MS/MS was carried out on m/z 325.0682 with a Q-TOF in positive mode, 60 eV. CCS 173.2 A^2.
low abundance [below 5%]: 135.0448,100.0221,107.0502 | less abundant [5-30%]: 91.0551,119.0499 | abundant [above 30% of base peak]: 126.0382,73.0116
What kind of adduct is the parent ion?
[M+H]+
From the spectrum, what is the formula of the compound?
C14H16N2O3S2
Structure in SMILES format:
Cc1cnc(C(C)NS(=O)(=O)c2ccc3c(c2)CCO3)s1
Best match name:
N-[1-(5-methyl-1,3-thiazol-2-yl)ethyl]-2,3-dihydro-1-benzofuran-5-sulfonamide
